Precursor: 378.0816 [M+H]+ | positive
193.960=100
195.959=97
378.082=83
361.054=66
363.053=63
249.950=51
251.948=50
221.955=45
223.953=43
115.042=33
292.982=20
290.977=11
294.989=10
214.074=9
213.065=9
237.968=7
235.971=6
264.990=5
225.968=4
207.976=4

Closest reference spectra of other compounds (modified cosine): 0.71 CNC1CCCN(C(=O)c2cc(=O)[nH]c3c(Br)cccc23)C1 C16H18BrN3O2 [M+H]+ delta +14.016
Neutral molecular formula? C17H20BrN3O2
Product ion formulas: 361.054 C17H18BrN2O2+, 249.950 C10H5BrNO2+, 221.955 C9H5BrNO+, 193.960 C8H5BrN+, 115.042 C8H5N+
Compound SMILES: C1(C(C)N)CCCN(C(=O)c2cc(=O)[nH]c3c(Br)cccc23)C1
Which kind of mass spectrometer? Bruker timsTOF Pro 2
CE: 20/40/60 eV combined
CCS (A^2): 187.5
